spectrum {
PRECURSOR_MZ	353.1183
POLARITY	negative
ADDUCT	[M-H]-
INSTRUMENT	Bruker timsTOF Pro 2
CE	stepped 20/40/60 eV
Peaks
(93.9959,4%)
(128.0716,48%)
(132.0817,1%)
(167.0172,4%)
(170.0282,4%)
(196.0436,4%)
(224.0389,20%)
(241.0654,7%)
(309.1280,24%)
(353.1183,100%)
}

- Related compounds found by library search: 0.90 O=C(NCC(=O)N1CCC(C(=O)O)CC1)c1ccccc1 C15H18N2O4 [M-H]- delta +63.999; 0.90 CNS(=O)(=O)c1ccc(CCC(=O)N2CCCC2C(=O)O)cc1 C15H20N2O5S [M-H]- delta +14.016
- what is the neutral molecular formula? C16H22N2O5S
- Putative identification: 1-{3-[4-(methylsulfamoyl)phenyl]propanoyl}piperidine-3-carboxylic acid
- Predicted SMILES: C(=O)(CCc1ccc(S(=O)(=O)NC)cc1)N1CCCC(C(=O)O)C1
